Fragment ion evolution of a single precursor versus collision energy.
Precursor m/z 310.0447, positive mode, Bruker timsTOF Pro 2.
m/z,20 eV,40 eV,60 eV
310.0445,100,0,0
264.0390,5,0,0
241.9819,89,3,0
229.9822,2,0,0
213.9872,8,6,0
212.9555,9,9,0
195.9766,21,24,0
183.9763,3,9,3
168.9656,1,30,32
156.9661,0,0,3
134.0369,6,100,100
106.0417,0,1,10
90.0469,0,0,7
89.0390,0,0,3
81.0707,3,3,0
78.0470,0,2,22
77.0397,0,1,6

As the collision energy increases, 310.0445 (C14H17BrNO2+) gives way to 134.0369 (C8H6O2+) as the dominant ion.
What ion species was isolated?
[M+H]+
Which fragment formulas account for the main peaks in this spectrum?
241.9819 C9H9BrNO2+; 195.9766 C8H7BrN+; 168.9656 C7H6Br+; 134.0369 C8H6O2+; 106.0417 C7H6O+; 78.0470 C6H6+
Which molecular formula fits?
C14H16BrNO2
Top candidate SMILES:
O=C(O)C(c1ccccc1Br)N1CCC2CC2C1
Which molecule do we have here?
2-{3-azabicyclo[4.1.0]heptan-3-yl}-2-(2-bromophenyl)acetic acid
